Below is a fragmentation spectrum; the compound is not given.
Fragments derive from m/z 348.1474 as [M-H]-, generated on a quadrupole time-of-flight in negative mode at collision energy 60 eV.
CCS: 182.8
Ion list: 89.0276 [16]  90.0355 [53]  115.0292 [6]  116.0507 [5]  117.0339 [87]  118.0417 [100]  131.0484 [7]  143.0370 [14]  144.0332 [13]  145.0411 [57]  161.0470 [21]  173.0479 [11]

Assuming [M-H]-, subtracting the adduct gives 348.1474 + 1.0073 = 349.1547 Da for the neutral.
Formula: C19H19N5O2, +2.3 ppm, RDBE 13 (one of 54 candidates at 10 ppm).
Candidate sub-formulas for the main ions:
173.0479 C8H5N4O-, loss of C11H13NO
161.0470 C7H5N4O-, loss of C12H13NO
143.0370 C7H3N4-, loss of C12H15NO2
131.0484 C9H7O-, loss of C10H11N5O
118.0417 C6H4N3-, loss of C13H14N2O2
116.0507 C8H6N-, loss of C11H12N4O2
115.0292 C7H3N2-, loss of C12H15N3O2
90.0355 C6H4N-, loss of C13H14N4O2
Substructures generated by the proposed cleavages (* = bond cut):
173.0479 *C(*)NC(=O)c1cccc2nn[nH]c12
161.0470 *NC(=O)c1cccc2nn[nH]c12
131.0484 *C(=O)C(*)Cc1ccccc1
118.0417 *c1cccc2nn[nH]c12
Formula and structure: C19H19N5O2; O=C(NC(Cc1ccccc1)C(=O)NC1CC1)c1cccc2nn[nH]c12
